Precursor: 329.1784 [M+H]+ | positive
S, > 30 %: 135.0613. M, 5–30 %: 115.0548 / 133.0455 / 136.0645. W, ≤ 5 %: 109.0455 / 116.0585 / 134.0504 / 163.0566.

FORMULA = C18H21FN4O
PRECURSOR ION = C18H22FN4O+
DIAGNOSTIC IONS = 109.0455 = fluorobenzyl
GROUPS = amide; benzene ring; piperidine; aryl fluoride
SMILES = O=C(N1CCCC(Cn2cncn2)C1)C1(c2cccc(F)c2)CC1
INSTRUMENT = Bruker timsTOF Pro 2
COLLISION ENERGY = 40 eV
